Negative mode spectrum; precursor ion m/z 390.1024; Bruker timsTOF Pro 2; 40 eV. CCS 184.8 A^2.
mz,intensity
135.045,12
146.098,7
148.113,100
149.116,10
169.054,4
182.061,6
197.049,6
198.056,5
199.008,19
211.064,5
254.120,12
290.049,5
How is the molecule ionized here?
[M-H]-
What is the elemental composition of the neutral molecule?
C19H21NO6S
Structure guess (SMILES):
c12ccc(S(=O)(=O)N(CCCC)c3ccccc3C(=O)O)cc1OCCO2
